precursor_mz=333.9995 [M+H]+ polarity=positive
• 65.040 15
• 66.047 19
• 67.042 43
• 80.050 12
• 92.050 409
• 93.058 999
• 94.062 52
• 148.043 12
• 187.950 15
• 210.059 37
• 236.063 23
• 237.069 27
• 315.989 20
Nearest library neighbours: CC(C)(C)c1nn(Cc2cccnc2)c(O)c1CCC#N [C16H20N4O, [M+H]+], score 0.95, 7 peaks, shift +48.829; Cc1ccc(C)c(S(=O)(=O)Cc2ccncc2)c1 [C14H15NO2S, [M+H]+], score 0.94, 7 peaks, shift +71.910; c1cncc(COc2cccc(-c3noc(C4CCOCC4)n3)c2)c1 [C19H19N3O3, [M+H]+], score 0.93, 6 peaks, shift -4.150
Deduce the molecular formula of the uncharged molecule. C14H9BrFN3O
Product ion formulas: 93.058 C6H7N+; 92.050 C6H6N+
Product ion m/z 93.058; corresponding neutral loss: C8H3BrFN2O
Molecular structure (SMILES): O=c1c2cc(Br)cc(F)c2ncn1Cc1cccnc1
Which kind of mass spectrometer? Bruker timsTOF Pro 2
Collision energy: 60 eV
Collision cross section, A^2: 172.3
